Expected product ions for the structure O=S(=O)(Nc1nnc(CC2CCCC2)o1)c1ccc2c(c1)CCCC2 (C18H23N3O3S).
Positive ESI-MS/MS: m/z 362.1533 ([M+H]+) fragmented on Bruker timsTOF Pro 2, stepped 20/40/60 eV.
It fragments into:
91.055 = 81% (C7H7+), 103.055 = 4% (C8H7+), 115.055 = 11% (C9H7+), 116.063 = 23% (C9H8+), 128.063 = 3%
129.071 = 17% (C10H9+), 131.086 = 100% (C10H11+), 159.092 = 10%, 195.048 = 19% (C10H11O2S+), 362.154 = 100% (C18H24N3O3S+)
